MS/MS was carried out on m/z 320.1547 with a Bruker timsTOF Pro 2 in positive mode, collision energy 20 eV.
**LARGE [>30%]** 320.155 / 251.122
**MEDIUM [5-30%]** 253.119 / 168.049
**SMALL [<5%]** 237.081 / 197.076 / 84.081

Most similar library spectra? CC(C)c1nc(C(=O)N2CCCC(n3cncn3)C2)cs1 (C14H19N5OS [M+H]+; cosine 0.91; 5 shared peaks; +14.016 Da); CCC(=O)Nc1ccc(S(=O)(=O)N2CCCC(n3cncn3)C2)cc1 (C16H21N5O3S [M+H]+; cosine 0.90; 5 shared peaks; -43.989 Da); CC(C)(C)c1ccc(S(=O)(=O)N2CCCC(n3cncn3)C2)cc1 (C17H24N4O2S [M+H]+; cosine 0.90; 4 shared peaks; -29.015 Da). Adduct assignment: [M+H]+. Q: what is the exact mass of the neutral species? 319.1467. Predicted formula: C15H21N5OS. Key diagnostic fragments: 84.081 = tetrahydropyridinium (piperidine type). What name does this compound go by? 1-(2-tert-butyl-1,3-thiazole-4-carbonyl)-3-(1H-1,2,4-triazol-1-yl)piperidine. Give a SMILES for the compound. CC(C)(C)c1nc(C(=O)N2CCCC(n3cncn3)C2)cs1.
